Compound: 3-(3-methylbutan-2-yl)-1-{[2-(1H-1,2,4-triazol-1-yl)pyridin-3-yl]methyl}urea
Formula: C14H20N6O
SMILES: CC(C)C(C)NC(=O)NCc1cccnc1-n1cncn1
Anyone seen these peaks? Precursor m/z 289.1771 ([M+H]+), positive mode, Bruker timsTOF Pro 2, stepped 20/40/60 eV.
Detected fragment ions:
77.039:24 78.034:47 104.050:57 105.046:149 132.056:215 159.067:999 176.094:315 202.073:65
CCS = 169.4
